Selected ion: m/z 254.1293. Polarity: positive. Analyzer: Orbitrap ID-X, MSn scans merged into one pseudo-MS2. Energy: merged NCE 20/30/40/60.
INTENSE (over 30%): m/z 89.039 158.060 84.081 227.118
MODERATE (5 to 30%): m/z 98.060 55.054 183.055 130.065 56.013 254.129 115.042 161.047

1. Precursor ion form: [M+H]+
2. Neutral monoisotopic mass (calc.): 253.1215
3. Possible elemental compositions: C15H15N3O (+2.0 ppm), C13H20NO2P (-4.5 ppm), C7H19N5O3S (+4.6 ppm); 5 CHNOPSFCl formulas within 5 ppm
4. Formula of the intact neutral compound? C15H15N3O
5. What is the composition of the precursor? C15H16N3O+
6. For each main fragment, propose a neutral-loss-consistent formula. 227.118 C14H15N2O+; 183.055 C11H7N2O+; 158.060 C10H8NO+; 98.060 C5H8NO+; 55.054 C4H7+
7. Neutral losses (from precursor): CHN (hydrogen cyanide) to 227.118, C4H9N (pyrrolidine) to 183.055
8. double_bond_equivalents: 10
9. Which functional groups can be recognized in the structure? amide; nitrile; benzene ring; indole; pyrrolidine
10. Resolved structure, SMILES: N#CCn1c(C(=O)N2CCCC2)cc2ccccc21
